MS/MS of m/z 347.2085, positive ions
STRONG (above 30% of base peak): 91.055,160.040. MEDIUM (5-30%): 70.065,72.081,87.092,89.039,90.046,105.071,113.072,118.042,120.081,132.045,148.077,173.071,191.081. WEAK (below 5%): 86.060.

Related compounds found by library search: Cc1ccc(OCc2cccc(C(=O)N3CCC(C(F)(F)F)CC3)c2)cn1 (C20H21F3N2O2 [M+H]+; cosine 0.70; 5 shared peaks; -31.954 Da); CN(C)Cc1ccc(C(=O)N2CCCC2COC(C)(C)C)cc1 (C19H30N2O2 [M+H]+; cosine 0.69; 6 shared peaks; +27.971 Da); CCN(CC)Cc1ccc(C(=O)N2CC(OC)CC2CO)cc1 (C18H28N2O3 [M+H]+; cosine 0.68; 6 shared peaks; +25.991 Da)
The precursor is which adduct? [M+H]+
So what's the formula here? C18H26N4O3
Unsaturation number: 8
Q: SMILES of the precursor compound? CC(C)N(C)C(=O)c1ccc(CNC(=O)N2CCNC(=O)C2C)cc1
Instrument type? Bruker timsTOF Pro 2
Collision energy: 60 eV
CCS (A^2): 179.2
